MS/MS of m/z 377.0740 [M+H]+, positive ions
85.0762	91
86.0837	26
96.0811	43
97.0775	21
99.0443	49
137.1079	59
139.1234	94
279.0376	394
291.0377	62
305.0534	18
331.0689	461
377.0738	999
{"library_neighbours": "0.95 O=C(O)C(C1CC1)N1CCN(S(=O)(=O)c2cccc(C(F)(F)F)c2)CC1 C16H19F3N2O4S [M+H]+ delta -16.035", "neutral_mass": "376.0660", "formula": "C15H18ClFN2O4S", "fragments": "331.0689 C14H17ClFN2O2S+, 279.0376 C10H13ClFN2O2S+, 139.1234 C8H15N2+", "groups": "carboxylic acid, tertiary amine, sulfonamide, benzene ring, piperazine, aryl fluoride, aryl chloride", "smiles": "O=C(O)C(C1CC1)N1CCN(S(=O)(=O)c2ccc(F)c(Cl)c2)CC1", "instrument": "Bruker timsTOF Pro 2", "collision_energy": "20/40/60 eV combined", "ccs": "185.1"}
